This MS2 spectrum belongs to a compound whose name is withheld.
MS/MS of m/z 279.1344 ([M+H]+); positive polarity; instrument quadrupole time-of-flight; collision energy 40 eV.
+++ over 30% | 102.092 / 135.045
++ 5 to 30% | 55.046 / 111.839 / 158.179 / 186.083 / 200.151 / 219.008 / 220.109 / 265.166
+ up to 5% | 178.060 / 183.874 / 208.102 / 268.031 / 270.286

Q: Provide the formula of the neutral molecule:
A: C14H18N2O4
Q: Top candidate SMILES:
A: O=C(NCc1ccc(C(=O)O)cc1)NC1CCCOC1
